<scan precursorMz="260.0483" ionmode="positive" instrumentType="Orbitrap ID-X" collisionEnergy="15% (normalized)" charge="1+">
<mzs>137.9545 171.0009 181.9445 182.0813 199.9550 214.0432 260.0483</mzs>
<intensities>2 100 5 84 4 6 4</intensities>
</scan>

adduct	[M+H]+
formula	C11H11ClFNO3
fragments	214.0432 C10H10ClFNO+, 171.0009 C8H5ClFO+
neutral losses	CH2O2 (formic acid (or H2O + CO)) to 214.0432
smiles	Cc1cc(C(=O)NC(C)C(=O)O)c(Cl)cc1F
